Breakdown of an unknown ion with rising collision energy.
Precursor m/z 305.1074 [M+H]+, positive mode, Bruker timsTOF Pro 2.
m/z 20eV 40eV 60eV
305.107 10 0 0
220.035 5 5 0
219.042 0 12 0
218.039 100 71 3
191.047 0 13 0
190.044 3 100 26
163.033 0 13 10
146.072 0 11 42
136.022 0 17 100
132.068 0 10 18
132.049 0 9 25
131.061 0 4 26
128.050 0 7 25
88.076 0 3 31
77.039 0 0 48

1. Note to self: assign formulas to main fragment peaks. 218.039 C10H8N3OS+, 190.044 C9H8N3S+, 146.072 C8H8N3+, 132.049 C5H10NOS+, 88.076 C4H10NO+, 77.039 C6H5+
2. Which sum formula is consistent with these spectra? C14H16N4O2S
3. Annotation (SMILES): O=C(CSc1ncn(-c2ccccc2)n1)N1CCOCC1
